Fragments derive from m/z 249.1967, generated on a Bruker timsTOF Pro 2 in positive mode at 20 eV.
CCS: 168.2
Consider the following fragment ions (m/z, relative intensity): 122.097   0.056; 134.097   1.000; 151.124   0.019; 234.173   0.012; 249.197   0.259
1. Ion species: [M+H]+
2. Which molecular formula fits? C15H24N2O
3. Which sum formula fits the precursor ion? C15H25N2O+
4. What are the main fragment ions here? 134.097 C9H12N+; 122.097 C8H12N+
5. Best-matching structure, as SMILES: CC(C)CCC(=O)NCc1cccc(N(C)C)c1
